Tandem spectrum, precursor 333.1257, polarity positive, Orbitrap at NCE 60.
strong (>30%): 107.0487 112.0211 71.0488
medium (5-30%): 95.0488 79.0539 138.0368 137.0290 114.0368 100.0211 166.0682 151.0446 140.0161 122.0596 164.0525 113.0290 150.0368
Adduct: [M+H]+
Formula: C17H20N2O3S
Fragments: 112.0211 C5H6NS+, 107.0487 C7H7O+, 95.0488 C6H7O+, 79.0539 C6H7+, 71.0488 C4H7O+
Smiles: Cc1nc(C2CCCOC2)sc1C(=O)NCc1cccc(O)c1
Name: N-[(3-hydroxyphenyl)methyl]-4-methyl-2-(oxan-3-yl)-1,3-thiazole-5-carboxamide
